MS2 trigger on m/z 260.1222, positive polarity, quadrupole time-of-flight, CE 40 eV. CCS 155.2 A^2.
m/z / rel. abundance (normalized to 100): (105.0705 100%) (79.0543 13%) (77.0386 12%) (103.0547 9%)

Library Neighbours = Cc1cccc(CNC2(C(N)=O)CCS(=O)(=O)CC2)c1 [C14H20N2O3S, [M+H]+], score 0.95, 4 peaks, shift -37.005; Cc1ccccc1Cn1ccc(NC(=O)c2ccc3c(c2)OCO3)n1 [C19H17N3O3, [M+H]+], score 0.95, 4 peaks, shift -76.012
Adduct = [M+H]+
Formula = C14H17N3S
Fragments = 105.0705 C8H9+, 103.0547 C8H7+, 79.0543 C6H7+, 77.0386 C6H5+
Diagnostic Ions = 77.0386 = phenyl
Rdbe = 8
Smiles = C=CCn1c(C)nnc1SCc1ccccc1C
